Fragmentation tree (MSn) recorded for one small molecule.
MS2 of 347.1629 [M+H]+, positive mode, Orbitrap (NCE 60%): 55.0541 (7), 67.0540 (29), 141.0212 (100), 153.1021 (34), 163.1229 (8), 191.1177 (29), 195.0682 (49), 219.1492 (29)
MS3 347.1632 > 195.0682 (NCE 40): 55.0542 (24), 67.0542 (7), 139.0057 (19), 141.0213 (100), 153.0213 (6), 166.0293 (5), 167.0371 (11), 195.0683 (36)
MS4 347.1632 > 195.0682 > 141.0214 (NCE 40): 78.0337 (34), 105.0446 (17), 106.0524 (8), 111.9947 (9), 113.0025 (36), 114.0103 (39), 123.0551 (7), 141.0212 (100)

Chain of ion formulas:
C18H24ClN4O+ -(C8H12N2O)-> C10H12ClN2+ -(C4H6)-> C6H6ClN2+
Which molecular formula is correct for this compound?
C18H23ClN4O
Please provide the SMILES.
CC(C)(C)c1ccc(=O)n(C2CCN(c3ccncc3Cl)CC2)n1
